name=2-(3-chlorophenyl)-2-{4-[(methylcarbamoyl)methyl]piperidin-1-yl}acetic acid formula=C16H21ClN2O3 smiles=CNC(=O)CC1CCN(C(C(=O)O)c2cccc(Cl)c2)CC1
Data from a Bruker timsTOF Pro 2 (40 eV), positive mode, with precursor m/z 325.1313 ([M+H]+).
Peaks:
141.0112 100% <C7H6ClO+>
250.0641 100% <C13H13ClNO2+>
140.1081 80% <C8H14NO+>
126.0923 76% <C7H12NO+>
169.0059 70% <C8H6ClO2+>
279.1270 68% <C15H20ClN2O+>
82.0666 66% <C5H8N+>
113.0161 55% <C6H6Cl+>
77.0400 19% <C6H5+>
125.0158 16% <C7H6Cl+>
83.0503 15% <C5H7O+>
83.0867 13% <C6H11+>
CCS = 172.9
